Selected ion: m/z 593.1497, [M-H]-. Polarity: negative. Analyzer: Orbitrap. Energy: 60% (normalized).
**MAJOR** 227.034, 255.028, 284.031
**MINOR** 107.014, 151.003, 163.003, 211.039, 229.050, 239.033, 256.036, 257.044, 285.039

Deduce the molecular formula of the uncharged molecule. C27H30O15
Calculate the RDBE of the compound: 13
Into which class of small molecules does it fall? Flavonoid glycosides
Which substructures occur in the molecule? phenol, alcohol, glycoside, benzene ring
Structure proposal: CC1OC(OC2C(Oc3cc(O)c4c(=O)c(O)c(-c5ccc(O)cc5)oc4c3)OC(CO)C(O)C2O)C(O)C(O)C1O
Title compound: kaempferol-7-O-hexosyl(1-2)deoxyhexoside
